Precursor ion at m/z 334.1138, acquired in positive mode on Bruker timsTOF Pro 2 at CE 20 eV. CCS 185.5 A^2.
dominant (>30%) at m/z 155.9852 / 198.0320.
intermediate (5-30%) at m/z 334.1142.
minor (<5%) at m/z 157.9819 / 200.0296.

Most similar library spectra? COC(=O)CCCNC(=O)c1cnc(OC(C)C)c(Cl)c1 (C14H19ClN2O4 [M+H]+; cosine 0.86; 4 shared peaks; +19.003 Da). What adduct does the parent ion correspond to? [M+H]+. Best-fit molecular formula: C14H18ClF2N3O2. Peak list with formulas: 198.0320 C9H9ClNO2+, 155.9852 C6H3ClNO2+. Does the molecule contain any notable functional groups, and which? amide, secondary amine, pyridine, piperazine, aryl chloride. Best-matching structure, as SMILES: CC(C)Oc1ncc(C(=O)N2CCNCC2C(F)F)cc1Cl.
